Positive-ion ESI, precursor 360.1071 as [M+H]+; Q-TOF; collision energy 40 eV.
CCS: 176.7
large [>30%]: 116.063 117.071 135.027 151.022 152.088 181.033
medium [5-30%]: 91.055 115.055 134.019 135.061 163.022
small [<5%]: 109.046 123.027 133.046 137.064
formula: C19H18FNO3S
smiles: O=C(NC1(c2ccccc2F)CC1)C1CCS(=O)(=O)c2ccccc21
